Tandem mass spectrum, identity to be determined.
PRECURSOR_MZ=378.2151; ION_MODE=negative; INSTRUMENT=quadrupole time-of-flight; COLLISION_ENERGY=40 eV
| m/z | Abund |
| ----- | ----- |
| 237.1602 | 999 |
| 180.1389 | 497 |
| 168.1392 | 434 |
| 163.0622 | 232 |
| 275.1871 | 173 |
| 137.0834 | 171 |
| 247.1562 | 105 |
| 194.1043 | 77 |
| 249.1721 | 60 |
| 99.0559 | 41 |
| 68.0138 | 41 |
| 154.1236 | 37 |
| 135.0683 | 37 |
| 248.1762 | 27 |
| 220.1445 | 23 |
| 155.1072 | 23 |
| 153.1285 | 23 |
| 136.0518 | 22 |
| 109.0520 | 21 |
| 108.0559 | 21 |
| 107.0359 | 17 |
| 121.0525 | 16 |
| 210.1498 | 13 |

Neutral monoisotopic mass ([M+HCOO]-): 378.2151 - 44.9982 = 333.2169 Da
Searched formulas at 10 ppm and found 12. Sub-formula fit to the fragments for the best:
C17H27N5O2 +1.3 ppm, 100%
C15H32N3O3P -3.7 ppm, 98%
C16H31NO6 +5.3 ppm, 94%
Best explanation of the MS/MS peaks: C17H27N5O2 (+1.3 ppm, RDBE 7).
Working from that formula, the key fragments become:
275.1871 C15H23N4O-, loss of C3H5NO3
249.1721 C13H21N4O-, loss of C5H7NO3
247.1562 C13H19N4O-, loss of C5H9NO3
237.1602 C13H21N2O2-, loss of C5H7N3O2
194.1043 C8H12N5O-, loss of C10H16O3
180.1389 C11H18NO-, loss of C7H10N4O3
168.1392 C10H18NO-, loss of C8H10N4O3
163.0622 C7H7N4O-, loss of C11H21NO3
137.0834 C6H9N4-, loss of C12H19NO4
Observed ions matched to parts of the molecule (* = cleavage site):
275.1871 *C1Cn2c(C)nnc2CN1C(=O)C1CC(C(C)(C)C)C1
249.1721 *N(Cc1nnc(C)n1*)C(=O)C1CC(C(C)(C)C)C1
247.1562 *N(Cc1nnc(C)n1*)C(=O)C1CC(C(C)(C)C)C1
194.1043 *N1Cc2nnc(C)n2CC1C(=O)NC
The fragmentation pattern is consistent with n12c(C)nnc1CN(C(=O)C1CC(C(C)(C)C)C1)C(C(=O)NC)C2, formula C17H27N5O2.
